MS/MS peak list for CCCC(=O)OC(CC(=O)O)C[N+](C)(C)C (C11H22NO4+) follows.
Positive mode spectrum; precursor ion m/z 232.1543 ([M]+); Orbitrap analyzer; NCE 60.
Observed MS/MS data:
41.0385 (24, C3H5+), 43.0542 (36, C3H7+), 57.0333 (78, C3H5O+), 60.0806 (65, C3H10N+), 84.0805 (21, C5H10N+), 85.0282 (999, C4H5O2+)
